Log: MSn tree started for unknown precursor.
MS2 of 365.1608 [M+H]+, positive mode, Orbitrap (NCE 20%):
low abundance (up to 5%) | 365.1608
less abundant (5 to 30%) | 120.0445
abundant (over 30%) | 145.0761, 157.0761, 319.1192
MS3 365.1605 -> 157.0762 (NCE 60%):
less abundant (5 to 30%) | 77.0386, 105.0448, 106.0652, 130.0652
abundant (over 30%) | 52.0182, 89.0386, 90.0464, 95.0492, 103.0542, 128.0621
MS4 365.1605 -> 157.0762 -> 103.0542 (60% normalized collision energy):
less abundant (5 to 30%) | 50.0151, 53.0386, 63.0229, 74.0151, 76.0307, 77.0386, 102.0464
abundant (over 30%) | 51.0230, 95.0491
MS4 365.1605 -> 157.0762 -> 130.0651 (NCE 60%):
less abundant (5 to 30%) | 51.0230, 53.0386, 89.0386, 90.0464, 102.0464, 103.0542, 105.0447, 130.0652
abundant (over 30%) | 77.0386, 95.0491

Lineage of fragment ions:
C20H21N4O3+ -(C10H12N2O3)-> C10H9N2+ -(C2H2N2)-> C8H7+
C20H21N4O3+ -(C10H12N2O3)-> C10H9N2+ -(CHN)-> C9H8N+
Q: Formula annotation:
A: C20H20N4O3
Q: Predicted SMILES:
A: n1(-c2ccc(CNC(=O)Nc3ccc(C(=O)OCC)cc3)cc2)cccn1
